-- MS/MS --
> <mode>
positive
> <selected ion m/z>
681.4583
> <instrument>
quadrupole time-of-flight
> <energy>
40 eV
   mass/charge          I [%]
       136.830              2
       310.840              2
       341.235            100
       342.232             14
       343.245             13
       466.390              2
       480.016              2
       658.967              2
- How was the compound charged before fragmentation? [2M+H]+
- Assigned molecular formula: C20H28N4O
- Note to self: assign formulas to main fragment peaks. 341.235 C20H29N4O+
